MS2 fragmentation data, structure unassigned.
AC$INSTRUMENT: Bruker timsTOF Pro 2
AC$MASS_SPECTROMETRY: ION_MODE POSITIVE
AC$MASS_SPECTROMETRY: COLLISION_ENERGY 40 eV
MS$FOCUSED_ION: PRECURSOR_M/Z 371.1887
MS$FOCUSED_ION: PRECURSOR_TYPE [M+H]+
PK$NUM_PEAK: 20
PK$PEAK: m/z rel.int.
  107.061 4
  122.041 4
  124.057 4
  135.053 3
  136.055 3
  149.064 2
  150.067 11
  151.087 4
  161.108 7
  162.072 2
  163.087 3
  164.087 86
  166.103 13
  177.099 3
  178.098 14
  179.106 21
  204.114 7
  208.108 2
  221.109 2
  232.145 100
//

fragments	178.098 C9H12N3O+, 166.103 C10H13FN+, 164.087 C10H11FN+
formula	C20H23FN4O2
smiles	CCn1cnc2c(c1=O)CCN(C1CCCN(c3cccc(F)c3)C1=O)C2
name	3-{3-ethyl-4-oxo-3H,4H,5H,6H,7H,8H-pyrido[3,4-d]pyrimidin-7-yl}-1-(3-fluorophenyl)piperidin-2-one
